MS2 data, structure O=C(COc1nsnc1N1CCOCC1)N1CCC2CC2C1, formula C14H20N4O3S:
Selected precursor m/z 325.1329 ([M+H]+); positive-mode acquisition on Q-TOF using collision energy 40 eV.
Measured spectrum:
200.0496,100 (C7H10N3O2S+); 172.0548,35 (C6H10N3OS+); 144.0238,30 (C4H6N3OS+); 82.0663,18 (C5H8N+); 96.0817,11 (C6H10N+); 81.0710,9 (C6H9+); 228.0449,9 (C8H10N3O3S+); 172.0184,8; 182.0393,8 (C7H8N3OS+); 156.0240,8 (C5H6N3OS+); 124.0766,7 (C7H10NO+); 154.0622,7
Ion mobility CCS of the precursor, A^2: 171.3
